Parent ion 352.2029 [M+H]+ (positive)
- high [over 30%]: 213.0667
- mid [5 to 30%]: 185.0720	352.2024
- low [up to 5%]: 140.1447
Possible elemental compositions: C14H25N9S (+0.7 ppm), C19H30NO3P (-2.0 ppm), C21H25N3O2 (+2.7 ppm); 31 CHNOPSFCl formulas within 10 ppm. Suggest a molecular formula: C21H25N3O2. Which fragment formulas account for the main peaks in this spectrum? 213.0667 C12H9N2O2+, 185.0720 C11H9N2O+. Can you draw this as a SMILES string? C(C(=O)NCCC1CC2CCC1C2)n1nc(-c2ccccc2)ccc1=O. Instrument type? Bruker timsTOF Pro 2. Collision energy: 20 eV. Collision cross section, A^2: 192.8.
